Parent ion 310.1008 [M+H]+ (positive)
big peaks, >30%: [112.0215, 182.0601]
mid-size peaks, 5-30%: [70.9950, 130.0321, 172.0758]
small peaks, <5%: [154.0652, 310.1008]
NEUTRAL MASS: 309.0936
FORMULA: C17H15N3OS
SMILES: Cc1nc(CNC(=O)c2cncc(-c3ccccc3)c2)cs1
INSTRUMENT: Orbitrap ID-X
COLLISION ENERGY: NCE 30%
